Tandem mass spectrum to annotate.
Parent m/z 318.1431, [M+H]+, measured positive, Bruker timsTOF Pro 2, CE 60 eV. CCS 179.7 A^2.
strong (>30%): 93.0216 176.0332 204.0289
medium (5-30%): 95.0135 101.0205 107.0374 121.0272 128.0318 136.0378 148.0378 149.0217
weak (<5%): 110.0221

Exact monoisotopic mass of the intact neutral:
317.1351
Deduce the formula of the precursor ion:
C14H19F3N3O2+
Formula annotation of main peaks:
176.0332 C7H5F3NO+; 148.0378 C6H5F3N+; 121.0272 C7H5O2+; 101.0205 C2H4F3O+
Annotate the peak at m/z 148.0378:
C6H5F3N+
Fragment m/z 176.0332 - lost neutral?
C7H14N2O
Which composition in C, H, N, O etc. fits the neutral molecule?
C14H18F3N3O2
How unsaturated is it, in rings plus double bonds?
6
Detected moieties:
amide, secondary amine, pyridine, piperazine, trifluoromethyl
Chemical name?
3,5-dimethyl-1-[6-(2,2,2-trifluoroethoxy)pyridine-3-carbonyl]piperazine
Best-matching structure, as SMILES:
CC1CN(C(=O)c2ccc(OCC(F)(F)F)nc2)CC(C)N1
